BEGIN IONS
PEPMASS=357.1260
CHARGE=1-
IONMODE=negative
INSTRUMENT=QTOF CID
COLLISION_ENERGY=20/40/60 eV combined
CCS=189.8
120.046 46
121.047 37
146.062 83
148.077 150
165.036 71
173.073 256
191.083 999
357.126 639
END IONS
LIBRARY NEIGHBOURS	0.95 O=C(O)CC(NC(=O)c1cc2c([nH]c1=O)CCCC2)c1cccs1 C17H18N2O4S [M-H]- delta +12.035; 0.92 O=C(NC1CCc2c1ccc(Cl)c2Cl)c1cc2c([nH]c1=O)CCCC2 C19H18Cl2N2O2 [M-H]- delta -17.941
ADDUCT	[M-H]-
NEUTRAL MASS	358.1329
CANDIDATE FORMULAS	C19H19FN2O4 (+1.1 ppm), C17H21F3N2OS (+1.7 ppm), C11H26N4O5S2 (-3.3 ppm), C9H18ClF3N10 (-6.6 ppm), C19H20ClFN4 (-7.8 ppm); 93 CHNOPSFCl formulas within 10 ppm
FORMULA	C19H19FN2O4
PRECURSOR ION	C19H18FN2O4-
SMILES	c1cc(F)ccc1C(CC(=O)O)NC(=O)c1cc2c([nH]c1=O)CCCC2
